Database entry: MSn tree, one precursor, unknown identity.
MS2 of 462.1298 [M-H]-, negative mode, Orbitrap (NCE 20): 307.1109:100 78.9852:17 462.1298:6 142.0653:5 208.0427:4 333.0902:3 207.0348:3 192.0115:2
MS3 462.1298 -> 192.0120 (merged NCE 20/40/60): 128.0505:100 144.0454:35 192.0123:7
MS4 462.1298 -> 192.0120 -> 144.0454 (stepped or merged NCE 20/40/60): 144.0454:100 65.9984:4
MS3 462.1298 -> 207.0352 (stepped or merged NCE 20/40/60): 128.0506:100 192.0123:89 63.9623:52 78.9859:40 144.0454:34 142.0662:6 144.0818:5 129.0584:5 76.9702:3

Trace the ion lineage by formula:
C22H22F2N3O4S- -(C13H16F2N2O2)-> C9H6NO2S- -(OS)-> C9H6NO-
Elemental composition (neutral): C22H23F2N3O4S. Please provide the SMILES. CCN(CC)C(=O)Cn1cc(S(=O)(=O)CC(=O)Nc2ccc(F)cc2F)c2ccccc21.
